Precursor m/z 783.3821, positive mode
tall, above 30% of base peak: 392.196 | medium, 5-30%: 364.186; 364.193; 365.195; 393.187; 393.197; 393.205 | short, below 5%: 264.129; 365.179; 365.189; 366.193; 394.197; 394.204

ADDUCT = [2M+H]+
FORMULA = C19H21N9O
PRECURSOR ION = C38H43N18O2+
RDBE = 14
SMILES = c1ccncc1-c1nc2c(c(N3CCN(C(=O)Cn4cnnn4)CC3)n1)CCC2
INSTRUMENT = Bruker timsTOF Pro 2
COLLISION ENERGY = 40 eV
CCS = 266.4
